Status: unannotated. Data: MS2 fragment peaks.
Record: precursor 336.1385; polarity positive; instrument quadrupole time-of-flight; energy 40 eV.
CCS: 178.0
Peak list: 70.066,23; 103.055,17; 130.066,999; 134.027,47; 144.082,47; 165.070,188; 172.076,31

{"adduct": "[M+H]+", "neutral_mass": "335.1304", "precursor_ion": "C16H22N3O3S+", "fragments": "172.076 C11H10NO+, 144.082 C10H10N+, 134.027 C4H8NO2S+, 130.066 C9H8N+", "diagnostic_ions": "70.066 = pyrrolinium (proline/pyrrolidine immonium)", "formula": "C16H21N3O3S", "rdbe": "8", "groups": "amide; sulfonamide; benzene ring; indole; pyrrolidine", "smiles": "CNS(=O)(=O)C1CCN(C(=O)CCc2ccc3[nH]ccc3c2)C1"}
